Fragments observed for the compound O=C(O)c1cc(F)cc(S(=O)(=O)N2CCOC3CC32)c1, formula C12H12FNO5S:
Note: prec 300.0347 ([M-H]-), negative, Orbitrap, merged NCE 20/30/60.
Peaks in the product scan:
{"mz_array": [63.9619, 64.9697, 80.9647, 132.0120, 157.9838, 158.9916, 160.0560, 162.0225, 162.0720, 256.0445, 300.0346], "intensity_array": [877, 823, 27, 412, 45, 232, 28, 999, 75, 771, 396]}
